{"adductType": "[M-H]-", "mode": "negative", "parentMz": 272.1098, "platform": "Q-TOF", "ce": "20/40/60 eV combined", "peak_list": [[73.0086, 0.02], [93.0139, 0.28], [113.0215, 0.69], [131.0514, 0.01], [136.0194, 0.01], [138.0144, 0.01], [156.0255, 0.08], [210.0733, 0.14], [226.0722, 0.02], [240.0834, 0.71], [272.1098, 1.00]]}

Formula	C13H17F2NO3
Smiles	C(CO)C(C)(COC)NC(=O)c1ccc(F)c(F)c1
